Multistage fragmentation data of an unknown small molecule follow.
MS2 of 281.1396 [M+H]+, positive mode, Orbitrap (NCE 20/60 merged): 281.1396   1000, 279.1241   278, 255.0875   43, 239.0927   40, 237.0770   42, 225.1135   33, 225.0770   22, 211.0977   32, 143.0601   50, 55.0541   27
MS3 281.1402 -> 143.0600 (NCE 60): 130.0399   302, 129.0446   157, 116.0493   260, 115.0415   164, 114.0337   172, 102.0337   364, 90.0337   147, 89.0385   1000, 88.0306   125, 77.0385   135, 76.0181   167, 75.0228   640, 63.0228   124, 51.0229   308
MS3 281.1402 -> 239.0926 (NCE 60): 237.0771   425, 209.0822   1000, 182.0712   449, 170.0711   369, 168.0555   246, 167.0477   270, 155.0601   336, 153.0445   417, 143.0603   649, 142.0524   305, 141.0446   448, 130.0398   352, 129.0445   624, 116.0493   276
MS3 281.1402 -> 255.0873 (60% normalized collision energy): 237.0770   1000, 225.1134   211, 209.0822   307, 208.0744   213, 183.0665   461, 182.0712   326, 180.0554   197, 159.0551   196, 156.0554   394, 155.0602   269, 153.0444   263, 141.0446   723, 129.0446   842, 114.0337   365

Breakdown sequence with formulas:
C16H17N4O+ -(C3H6)-> C13H11N4O+
Q: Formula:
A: C16H16N4O
Q: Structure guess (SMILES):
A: Cc1nn2c(nc(N3CCCC3)c3ccccc32)c1C=O
